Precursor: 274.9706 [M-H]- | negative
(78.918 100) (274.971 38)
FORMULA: C13H9BrO2
FRAGMENTS: 78.918 Br-
SMILES: c1(C(=O)O)ccc(-c2cccc(Br)c2)cc1
INSTRUMENT: Orbitrap ID-X
COLLISION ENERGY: 20% (normalized)
